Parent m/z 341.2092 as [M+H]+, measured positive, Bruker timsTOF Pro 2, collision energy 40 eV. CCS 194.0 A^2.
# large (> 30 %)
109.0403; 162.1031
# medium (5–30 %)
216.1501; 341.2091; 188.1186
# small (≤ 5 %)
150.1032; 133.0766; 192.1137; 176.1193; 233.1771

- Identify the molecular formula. C18H24N6O
- What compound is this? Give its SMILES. Cc1cc(N2CCC(NC(=O)c3cnn(C)c3)CC2)nc(C2CC2)n1
